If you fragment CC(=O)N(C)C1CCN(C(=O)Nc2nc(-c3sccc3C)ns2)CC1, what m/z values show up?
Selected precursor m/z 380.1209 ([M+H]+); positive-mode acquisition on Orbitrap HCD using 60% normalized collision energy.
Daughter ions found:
mz,intensity
55.0542,13
56.0495,22
67.0542,3
69.0083,8
74.0600,4
84.0807,100
97.0106,8
113.0709,5
122.0059,5
123.0137,9
124.0215,28
128.9827,4
137.0169,3
155.9937,3
157.1336,9
223.9950,18
